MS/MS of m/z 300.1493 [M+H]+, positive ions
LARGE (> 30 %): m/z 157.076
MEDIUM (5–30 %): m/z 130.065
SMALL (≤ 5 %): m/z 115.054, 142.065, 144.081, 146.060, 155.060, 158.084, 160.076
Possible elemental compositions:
C20H17N3 (-0.7 ppm), C12H21N5O2S (+1.4 ppm), C7H22ClN9S (+4.3 ppm); 14 CHNOPSFCl formulas within 5 ppm
Which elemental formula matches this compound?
C20H17N3
Calc. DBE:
14
Write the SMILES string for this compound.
c1ccc2nc(CNCc3ccc4ccccc4n3)ccc2c1
What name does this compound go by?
bis(quinolylmethyl)amine
Instrument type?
Orbitrap ID-X
CE:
60% (normalized)
